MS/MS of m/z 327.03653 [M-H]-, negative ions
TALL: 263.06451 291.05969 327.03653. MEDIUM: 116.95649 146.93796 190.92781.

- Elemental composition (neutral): C17H13ClN2OS
- Assigned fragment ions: 291.05969 C17H11N2OS-, 263.06451 C16H11N2S-, 116.95649 C4H2ClS-
- Anyone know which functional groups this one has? amide, benzene ring, thiophene, aryl chloride
- Structure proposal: Clc1ccc(C(C)=NNC(=O)c2cccc3ccccc23)s1
- What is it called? N'-[1-(5-chloro-2-thienyl)ethylidene]-1-naphthohydrazide
- Instrument: Orbitrap ID-X
- Collision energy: 20% (normalized)
